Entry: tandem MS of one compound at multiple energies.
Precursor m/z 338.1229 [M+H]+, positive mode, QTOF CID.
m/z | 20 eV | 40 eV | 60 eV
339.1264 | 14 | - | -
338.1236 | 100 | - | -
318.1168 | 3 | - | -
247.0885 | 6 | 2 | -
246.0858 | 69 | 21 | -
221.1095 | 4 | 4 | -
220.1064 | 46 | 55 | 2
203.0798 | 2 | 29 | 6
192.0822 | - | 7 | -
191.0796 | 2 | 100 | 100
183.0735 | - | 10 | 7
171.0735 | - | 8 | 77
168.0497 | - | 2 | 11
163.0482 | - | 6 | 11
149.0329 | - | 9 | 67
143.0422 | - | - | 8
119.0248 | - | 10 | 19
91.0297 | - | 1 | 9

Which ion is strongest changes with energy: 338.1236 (C15H15F3N5O+) at the low end, 191.0796 (C8H10F3N2+) at the high end.
{"fragments": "246.0858 C10H11F3N3O+, 220.1064 C9H13F3N3+, 203.0798 C9H10F3N2+, 191.0796 C8H10F3N2+, 163.0482 C6H6F3N2+, 149.0329 C5H4F3N2+, 119.0248 C6H3N2O+", "formula": "C15H14F3N5O", "smiles": "N#Cc1c[nH]c(C(=O)N2CCCC(c3ncc(C(F)(F)F)[nH]3)C2)c1"}
